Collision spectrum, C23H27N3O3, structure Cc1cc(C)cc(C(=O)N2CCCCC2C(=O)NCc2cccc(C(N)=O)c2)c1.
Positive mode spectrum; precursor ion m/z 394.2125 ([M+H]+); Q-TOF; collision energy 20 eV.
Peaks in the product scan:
over 30%: [244.134 [C15H18NO2+]]
5 to 30%: [216.139 [C14H18NO+] 133.065 [C9H9O+]]
CCS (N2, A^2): 193.4
